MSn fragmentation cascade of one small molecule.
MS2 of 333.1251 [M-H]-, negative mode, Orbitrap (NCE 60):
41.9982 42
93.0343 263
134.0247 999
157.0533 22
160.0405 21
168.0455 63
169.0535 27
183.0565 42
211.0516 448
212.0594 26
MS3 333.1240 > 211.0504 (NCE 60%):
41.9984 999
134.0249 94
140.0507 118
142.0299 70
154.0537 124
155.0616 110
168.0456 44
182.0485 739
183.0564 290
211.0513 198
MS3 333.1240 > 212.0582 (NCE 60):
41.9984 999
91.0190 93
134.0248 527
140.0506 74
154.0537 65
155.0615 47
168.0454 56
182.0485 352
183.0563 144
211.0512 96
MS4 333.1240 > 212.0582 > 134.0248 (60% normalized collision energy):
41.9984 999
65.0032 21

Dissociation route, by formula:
C20H17N2O3- -(C8H10O)-> C12H7N2O2-
C20H17N2O3- -(C8H9O)-> C12H8N2O2- -(C5H4N)-> C7H4NO2-
Formula:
C20H18N2O3
Annotated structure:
O=C(Nc1cccc(OCCOc2ccccc2)c1)c1cccnc1
Name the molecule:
N-[3-(2-phenoxyethoxy)phenyl]nicotinamide
